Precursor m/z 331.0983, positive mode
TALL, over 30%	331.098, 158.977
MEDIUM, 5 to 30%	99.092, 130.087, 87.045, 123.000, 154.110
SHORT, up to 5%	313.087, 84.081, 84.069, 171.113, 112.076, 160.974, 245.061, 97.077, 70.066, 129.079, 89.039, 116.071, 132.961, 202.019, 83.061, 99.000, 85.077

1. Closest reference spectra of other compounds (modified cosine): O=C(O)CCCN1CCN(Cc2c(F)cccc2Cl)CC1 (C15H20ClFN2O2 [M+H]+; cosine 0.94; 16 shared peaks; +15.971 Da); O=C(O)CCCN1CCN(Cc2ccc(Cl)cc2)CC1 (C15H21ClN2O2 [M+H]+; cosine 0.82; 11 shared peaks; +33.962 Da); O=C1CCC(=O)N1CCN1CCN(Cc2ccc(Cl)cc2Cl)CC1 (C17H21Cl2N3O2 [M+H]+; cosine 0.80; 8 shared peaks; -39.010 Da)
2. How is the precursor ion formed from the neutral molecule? [M+H]+
3. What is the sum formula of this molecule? C15H20Cl2N2O2
4. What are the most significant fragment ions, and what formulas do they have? 158.977 C7H5Cl2+, 130.087 C6H12NO2+, 99.092 C5H11N2+
5. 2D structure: O=C(O)CCCN1CCN(Cc2cccc(Cl)c2Cl)CC1
6. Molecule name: 4-{4-[(2,3-dichlorophenyl)methyl]piperazin-1-yl}butanoic acid
7. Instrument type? Bruker timsTOF Pro 2
8. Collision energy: 20/40/60 eV combined
9. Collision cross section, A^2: 177.7
